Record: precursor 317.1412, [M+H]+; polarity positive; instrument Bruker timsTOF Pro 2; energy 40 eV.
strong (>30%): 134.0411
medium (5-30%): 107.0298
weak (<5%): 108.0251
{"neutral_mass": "316.1336", "formula": "C16H17FN4O2", "groups": "tertiary amine; nitrile; benzene ring; morpholine; aryl fluoride", "smiles": "Cc1noc(C2CN(Cc3ccc(F)c(C#N)c3)CC(C)O2)n1"}
